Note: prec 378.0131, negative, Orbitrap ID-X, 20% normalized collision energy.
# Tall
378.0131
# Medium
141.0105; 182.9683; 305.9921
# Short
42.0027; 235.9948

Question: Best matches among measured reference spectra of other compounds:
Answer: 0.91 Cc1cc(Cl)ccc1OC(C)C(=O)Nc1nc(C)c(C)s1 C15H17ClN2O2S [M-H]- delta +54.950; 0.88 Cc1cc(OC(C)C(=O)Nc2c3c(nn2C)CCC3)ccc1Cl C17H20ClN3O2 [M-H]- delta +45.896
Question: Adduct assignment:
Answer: [M-H]-
Question: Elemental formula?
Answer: C16H14ClN3O2S2
Question: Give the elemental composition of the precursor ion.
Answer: C16H13ClN3O2S2-
Question: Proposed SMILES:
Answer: Cc1cc(Cl)ccc1OC(C)C(=O)Nc1nnc(-c2cccs2)s1
